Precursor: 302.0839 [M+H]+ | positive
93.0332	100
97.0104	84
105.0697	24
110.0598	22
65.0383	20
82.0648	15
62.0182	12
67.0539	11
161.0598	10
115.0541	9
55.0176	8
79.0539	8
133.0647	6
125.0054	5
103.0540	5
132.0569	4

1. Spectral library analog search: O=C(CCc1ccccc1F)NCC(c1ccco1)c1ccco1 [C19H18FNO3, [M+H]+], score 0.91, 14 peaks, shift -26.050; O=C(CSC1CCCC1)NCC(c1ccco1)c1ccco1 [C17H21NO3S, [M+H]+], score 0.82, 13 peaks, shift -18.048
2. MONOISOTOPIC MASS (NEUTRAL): 301.0773
3. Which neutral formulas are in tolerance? C17H8FN5 (+0.8 ppm), C10H16N5O2PS (+1.3 ppm), C16H15NO3S (-2.1 ppm); 22 CHNOPSFCl formulas within 5 ppm
4. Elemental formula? C16H15NO3S
5. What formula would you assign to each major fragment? 161.0598 C10H9O2+, 110.0598 C6H8NO+, 105.0697 C8H9+, 97.0104 C5H5S+, 93.0332 C6H5O+, 82.0648 C5H8N+, 67.0539 C5H7+, 65.0383 C5H5+
6. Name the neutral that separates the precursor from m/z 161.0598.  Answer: C6H7NOS
7. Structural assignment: O=C(Cc1ccsc1)NCC(c1ccco1)c1ccco1
8. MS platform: Orbitrap ID-X
9. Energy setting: NCE 60
